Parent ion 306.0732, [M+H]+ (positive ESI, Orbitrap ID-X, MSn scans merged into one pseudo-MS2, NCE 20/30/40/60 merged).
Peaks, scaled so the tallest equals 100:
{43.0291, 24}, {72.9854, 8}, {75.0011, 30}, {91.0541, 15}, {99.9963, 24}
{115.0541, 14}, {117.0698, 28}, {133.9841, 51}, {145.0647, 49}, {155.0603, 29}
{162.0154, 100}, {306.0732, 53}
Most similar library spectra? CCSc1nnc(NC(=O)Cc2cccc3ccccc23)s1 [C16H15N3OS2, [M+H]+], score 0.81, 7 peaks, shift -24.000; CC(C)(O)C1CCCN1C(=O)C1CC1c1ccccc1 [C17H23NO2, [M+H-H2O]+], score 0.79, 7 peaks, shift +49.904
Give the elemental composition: C14H15N3OS2
Top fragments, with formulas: 162.0154 C4H8N3S2+; 145.0647 C10H9O+; 133.9841 C2H4N3S2+
Is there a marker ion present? 91.0541 = benzyl/tropylium
What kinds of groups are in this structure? amide; thioether; benzene ring
What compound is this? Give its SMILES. CCSc1nnc(NC(=O)C2CC2c2ccccc2)s1
